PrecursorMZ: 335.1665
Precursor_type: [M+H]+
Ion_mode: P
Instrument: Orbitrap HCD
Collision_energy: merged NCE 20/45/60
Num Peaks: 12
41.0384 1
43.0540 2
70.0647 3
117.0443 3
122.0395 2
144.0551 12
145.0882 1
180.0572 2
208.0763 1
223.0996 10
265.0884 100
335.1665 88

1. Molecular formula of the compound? C20H19FN4
2. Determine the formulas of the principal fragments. 265.0884 C15H10FN4+
3. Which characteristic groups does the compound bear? benzene ring; imidazole; aryl fluoride
4. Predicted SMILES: CCCCCn1c(-c2ccc(F)cc2)nc2nc3ccccc3nc21
